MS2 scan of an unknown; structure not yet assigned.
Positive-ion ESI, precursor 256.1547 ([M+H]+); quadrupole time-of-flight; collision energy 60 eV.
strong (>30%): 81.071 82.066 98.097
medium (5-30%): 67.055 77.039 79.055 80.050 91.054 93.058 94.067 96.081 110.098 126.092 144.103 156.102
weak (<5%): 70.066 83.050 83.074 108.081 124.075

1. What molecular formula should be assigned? C13H21NO4
2. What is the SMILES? CC1(C(=O)O)CCN(C(=O)C2CCCOC2)CC1
3. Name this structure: 4-methyl-1-(oxane-3-carbonyl)piperidine-4-carboxylic acid
